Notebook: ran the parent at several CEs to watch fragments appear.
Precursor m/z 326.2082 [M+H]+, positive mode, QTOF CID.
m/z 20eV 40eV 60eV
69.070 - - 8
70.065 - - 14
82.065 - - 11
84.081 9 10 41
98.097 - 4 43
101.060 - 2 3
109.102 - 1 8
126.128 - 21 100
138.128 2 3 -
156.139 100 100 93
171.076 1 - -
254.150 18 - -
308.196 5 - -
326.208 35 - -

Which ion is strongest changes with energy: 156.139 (C9H18NO+) at the low end, 126.128 (C8H16N+) at the high end.
Q: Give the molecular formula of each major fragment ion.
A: 254.150 C12H20N3O3+, 156.139 C9H18NO+, 126.128 C8H16N+, 98.097 C6H12N+, 84.081 C5H10N+, 82.065 C5H8N+, 70.065 C4H8N+
Q: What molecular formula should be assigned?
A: C16H27N3O4
Q: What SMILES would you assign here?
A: C1N(Cc2nnc(C3(OC)CCOC3)o2)CC(C)(C)OC1(C)C
